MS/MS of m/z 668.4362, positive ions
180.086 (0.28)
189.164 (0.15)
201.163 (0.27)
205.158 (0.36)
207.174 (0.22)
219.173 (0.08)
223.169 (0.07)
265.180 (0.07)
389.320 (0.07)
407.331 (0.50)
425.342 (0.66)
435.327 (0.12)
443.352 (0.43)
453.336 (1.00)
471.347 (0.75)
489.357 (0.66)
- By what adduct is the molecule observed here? [M+NH4]+
- What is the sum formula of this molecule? C36H58O10
- Unsaturation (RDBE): 8
- What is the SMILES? CC1CCC2(C(=O)OC3OC(CO)C(O)C(O)C3O)CCC3(C)C(=CCC4C5(C)CC(O)C(O)C(C)(C)C5CCC43C)C2C1(C)O
- Taxa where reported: Rubus ellipticus, Rosa laevigata and others
- Instrument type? Orbitrap ID-X
- Energy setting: 15% (normalized)
